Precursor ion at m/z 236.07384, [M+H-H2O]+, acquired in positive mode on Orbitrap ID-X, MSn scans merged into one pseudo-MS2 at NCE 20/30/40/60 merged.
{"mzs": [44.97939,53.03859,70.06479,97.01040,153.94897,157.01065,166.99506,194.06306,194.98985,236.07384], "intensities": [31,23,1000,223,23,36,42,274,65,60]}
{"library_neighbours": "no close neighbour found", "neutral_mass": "253.0773", "candidate_formulas": "C12H15NO3S (-0.5 ppm), C10H9F2N5O (-1.5 ppm), C7H16ClN5OS (+2.8 ppm), C6H16N5O2PS (+3.5 ppm), C9H13F2NO5 (+3.8 ppm); 8 CHNOPSFCl formulas within 5 ppm", "formula": "C12H15NO3S", "smiles": "O=C(O)CC1CCCN1C(=O)Cc1ccsc1"}
